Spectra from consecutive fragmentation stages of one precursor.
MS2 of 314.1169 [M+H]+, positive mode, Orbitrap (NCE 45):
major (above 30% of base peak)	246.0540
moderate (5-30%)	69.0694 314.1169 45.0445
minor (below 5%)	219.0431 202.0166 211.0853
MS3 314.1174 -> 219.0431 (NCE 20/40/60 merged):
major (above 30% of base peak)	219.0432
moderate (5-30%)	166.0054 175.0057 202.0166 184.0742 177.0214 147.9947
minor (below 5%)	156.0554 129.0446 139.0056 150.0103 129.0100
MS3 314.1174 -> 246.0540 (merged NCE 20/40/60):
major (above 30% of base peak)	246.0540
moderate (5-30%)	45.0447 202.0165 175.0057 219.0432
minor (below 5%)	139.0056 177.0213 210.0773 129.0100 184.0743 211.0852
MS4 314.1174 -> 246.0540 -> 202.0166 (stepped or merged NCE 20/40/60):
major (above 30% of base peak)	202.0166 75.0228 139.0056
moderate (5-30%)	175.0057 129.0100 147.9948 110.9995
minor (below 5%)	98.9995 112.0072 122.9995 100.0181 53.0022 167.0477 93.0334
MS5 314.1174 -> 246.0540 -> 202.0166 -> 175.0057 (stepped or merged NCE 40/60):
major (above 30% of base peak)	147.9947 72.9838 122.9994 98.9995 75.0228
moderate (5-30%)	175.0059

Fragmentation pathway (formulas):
C16H17ClN5+ -(C5H8)-> C11H9ClN5+ -(CH4N2)-> C10H5ClN3+ -(CHN)-> C9H4ClN2+
FORMULA: C16H16ClN5
SMILES: Clc1ccccc1-n1ncc2c(NC3CCCC3)ncnc21
NAME: 1-(2-chlorophenyl)-N-cyclopentyl-1H-pyrazolo[3,4-d]pyrimidin-4-amine
